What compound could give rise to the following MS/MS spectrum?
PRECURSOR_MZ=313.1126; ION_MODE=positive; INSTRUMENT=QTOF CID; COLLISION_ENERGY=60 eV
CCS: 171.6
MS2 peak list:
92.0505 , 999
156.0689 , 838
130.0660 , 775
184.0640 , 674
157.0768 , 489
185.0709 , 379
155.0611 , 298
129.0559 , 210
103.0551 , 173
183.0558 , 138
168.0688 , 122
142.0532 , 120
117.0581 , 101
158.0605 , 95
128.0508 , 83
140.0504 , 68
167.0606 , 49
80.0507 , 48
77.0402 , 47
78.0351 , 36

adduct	[M+H]+
neutral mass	312.1045
fragments	184.0640 C11H8N2O+; 156.0689 C10H8N2+; 92.0505 C6H6N+
formula	C16H16N4OS
rdbe	11
groups	amide; pyridine; thiazole
smiles	CCN(C(=O)c1cccn1Cc1ccncc1)c1nccs1
name	N-ethyl-1-[(pyridin-4-yl)methyl]-N-(1,3-thiazol-2-yl)-1H-pyrrole-2-carboxamide
